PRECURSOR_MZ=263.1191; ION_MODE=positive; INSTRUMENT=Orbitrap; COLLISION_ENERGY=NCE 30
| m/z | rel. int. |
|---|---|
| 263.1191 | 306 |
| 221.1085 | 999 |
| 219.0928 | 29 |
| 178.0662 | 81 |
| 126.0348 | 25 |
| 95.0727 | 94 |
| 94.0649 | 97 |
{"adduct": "[M+H]+", "formula": "C14H15FN2O2", "smiles": "CC(=O)N1CCC(c2noc3ccc(F)cc23)CC1"}
